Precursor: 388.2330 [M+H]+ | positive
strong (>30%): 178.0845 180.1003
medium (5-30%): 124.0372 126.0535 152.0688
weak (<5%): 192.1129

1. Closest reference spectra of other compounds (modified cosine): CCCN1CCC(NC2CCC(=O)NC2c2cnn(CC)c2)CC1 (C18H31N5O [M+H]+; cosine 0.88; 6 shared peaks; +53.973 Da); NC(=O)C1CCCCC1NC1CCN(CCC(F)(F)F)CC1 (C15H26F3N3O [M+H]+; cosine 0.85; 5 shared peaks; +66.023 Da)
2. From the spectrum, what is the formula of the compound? C18H28F3N5O
3. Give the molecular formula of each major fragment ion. 180.1003 C8H13F3N+, 178.0845 C8H11F3N+, 152.0688 C6H9F3N+
4. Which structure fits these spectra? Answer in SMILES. CCn1cc(C2NC(=O)CCC2NC2CCN(CCC(F)(F)F)CC2)cn1
5. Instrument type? Bruker timsTOF Pro 2
6. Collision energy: 40 eV
7. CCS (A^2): 188.9
